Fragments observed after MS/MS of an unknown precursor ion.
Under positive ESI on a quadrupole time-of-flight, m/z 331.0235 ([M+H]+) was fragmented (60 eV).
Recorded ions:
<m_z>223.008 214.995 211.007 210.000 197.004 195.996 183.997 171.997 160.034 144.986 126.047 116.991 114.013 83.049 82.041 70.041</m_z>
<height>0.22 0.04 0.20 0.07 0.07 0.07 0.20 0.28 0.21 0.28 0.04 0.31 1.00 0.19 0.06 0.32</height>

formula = C12H9ClF2N4OS
smiles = FCCn1ncnc1CSc1nc2cc(F)cc(Cl)c2o1
